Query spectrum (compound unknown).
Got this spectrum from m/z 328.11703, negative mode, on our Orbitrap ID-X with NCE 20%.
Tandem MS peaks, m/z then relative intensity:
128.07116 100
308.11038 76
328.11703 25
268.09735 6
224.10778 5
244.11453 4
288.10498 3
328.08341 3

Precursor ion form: [M-H]-
Monoisotopic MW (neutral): 329.1239
Which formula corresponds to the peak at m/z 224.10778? C15H14NO-
Identify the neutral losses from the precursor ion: FH (hydrogen fluoride) to 308.11038
Suggest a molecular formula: C16H18F3NO3
Groups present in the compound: carboxylic acid, amide, benzene ring, piperidine, trifluoromethyl
2D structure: O=C(O)C1CCCN(C(=O)CC(c2ccccc2)C(F)(F)F)C1
